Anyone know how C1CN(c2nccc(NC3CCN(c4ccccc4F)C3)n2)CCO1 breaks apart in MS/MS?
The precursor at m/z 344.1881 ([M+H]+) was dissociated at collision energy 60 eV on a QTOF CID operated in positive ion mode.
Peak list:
BEGIN PEAKS
m/z: 95.0302 | height: 336 | id: C6H4F+
m/z: 109.0455 | height: 76 | id: C7H6F+
m/z: 122.0409 | height: 1000 | id: C7H5FN+
m/z: 124.0564 | height: 143 | id: C7H7FN+
m/z: 137.0835 | height: 125
m/z: 148.0566 | height: 75 | id: C9H7FN+
m/z: 162.0731 | height: 138 | id: C10H9FN+
m/z: 164.0879 | height: 272 | id: C10H11FN+
END PEAKS
CCS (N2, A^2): 188.0
